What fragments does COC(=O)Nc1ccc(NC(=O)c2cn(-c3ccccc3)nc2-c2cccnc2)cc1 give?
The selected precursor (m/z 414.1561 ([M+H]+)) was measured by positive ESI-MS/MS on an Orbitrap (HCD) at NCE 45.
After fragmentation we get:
248.0819 <100%>[C15H10N3O+] 382.1298 <52%>[C22H16N5O2+] 370.1658 <8%>[C22H20N5O+] 222.1027 <7%>[C14H12N3+] 414.1564 <4%>[C23H20N5O3+] 220.0868 <2%>[C14H10N3+]
